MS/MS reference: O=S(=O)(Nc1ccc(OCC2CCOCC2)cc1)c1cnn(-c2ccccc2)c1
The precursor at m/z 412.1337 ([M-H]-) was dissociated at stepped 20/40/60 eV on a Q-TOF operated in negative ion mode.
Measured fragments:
strong (>30%): 143.062 [C9H7N2-] 207.024 313.053 412.134 [C21H22N3O4S-]
weak (<5%): 92.050 [C6H6N-] 116.051 [C8H6N-] 141.046 [C9H5N2-]
CCS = 207.9
